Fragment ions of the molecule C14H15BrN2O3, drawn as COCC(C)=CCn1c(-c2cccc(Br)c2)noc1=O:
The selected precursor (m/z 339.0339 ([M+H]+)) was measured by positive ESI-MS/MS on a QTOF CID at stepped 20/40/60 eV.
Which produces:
71.0511 : 62, 75.0235 : 73, 99.0818 : 999, 115.0568 : 56, 136.1121 : 65, 154.9471 : 84, 154.9509 : 81, 158.0864 : 58, 169.0751 : 208, 182.0811 : 73, 183.0938 : 444, 184.0988 : 253, 185.1109 : 64, 203.0797 : 64, 208.9697 : 110, 236.0066 : 653, 265.0165 : 160, 307.0051 : 204
Ion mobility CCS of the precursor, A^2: 165.6
